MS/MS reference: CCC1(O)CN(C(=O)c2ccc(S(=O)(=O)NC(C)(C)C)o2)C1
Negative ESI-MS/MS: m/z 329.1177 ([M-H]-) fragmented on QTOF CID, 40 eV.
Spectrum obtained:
**above 30% of base peak** 92.9979, 108.0330, 123.0307, 132.0453, 136.0419, 138.0564
**5-30%** 81.0362, 92.0503, 95.0150, 107.0359, 108.0461, 109.0298, 110.0626, 124.0400, 192.0677
**below 5%** 81.0220, 117.0481, 135.0332, 221.0504
CCS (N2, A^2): 181.4
